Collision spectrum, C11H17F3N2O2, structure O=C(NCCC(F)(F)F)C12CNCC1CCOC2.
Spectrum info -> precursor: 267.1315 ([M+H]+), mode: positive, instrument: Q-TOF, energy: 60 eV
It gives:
mz,intensity
77.039,88
79.055,92
80.050,60
82.066,100
93.058,54
94.066,51
97.065,61
106.066,29
